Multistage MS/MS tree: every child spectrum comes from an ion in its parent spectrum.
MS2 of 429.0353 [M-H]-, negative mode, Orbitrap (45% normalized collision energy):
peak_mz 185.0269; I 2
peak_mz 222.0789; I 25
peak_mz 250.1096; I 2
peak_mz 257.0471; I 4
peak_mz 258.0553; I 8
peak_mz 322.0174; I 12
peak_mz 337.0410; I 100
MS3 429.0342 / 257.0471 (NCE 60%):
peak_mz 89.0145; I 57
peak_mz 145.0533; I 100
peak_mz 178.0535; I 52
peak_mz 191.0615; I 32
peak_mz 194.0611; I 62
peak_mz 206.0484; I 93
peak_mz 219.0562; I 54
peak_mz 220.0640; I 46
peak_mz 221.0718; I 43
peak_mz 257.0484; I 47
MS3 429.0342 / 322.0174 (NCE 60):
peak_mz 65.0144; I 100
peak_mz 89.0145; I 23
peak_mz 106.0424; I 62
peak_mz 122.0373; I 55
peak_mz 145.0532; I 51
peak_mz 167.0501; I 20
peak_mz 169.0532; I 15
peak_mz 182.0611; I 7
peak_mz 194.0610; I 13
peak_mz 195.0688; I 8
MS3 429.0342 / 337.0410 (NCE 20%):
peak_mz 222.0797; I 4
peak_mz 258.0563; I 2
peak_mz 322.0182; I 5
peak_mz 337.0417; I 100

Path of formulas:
C17H18ClN2O5S2-, minus C2H4O2S gives C15H14ClN2O3S-
1. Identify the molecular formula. C17H19ClN2O5S2
2. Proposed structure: COc1ccc(S(=O)(=O)Nc2ccc(Cl)c(N3CCCS3(=O)=O)c2)cc1C
